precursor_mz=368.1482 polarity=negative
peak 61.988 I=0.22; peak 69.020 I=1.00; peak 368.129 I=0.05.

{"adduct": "[M-H]-", "neutral_mass": "369.1549", "candidate_formulas": "C16H27Cl2F2N3 (+1.3 ppm), C17H19N7O3 (+1.5 ppm), C15H32NO3PS2 (-1.8 ppm), C14H26ClF2N5S (-2.9 ppm); 35 CHNOPSFCl formulas within 5 ppm", "formula": "C17H19N7O3", "fragments": "69.020 CHN4-", "smiles": "CC12CCC(=O)N1c1ccccc1C(=O)N2CC(=O)NCCn1ncnn1", "instrument": "Orbitrap ID-X", "collision_energy": "NCE 20"}
